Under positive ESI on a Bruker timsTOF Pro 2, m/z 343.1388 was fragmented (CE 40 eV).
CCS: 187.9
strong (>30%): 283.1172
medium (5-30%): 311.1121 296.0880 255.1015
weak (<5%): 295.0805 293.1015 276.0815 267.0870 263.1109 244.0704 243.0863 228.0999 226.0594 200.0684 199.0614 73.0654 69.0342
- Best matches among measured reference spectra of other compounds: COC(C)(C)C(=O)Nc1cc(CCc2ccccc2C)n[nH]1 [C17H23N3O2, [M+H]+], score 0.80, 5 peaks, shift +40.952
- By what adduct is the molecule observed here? [M+H]+
- Candidate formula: C15H17F3N4O2
- Assigned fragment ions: 311.1121 C14H14F3N4O+; 295.0805 C13H10F3N4O+; 283.1172 C13H14F3N4+; 243.0863 C10H10F3N4+; 73.0654 C4H9O+
- Substructures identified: amide, methoxy, benzene ring, trifluoromethyl
- Assigned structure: COC(C)(C)C(=O)Nc1cc(-c2n[nH]c(C)n2)cc(C(F)(F)F)c1
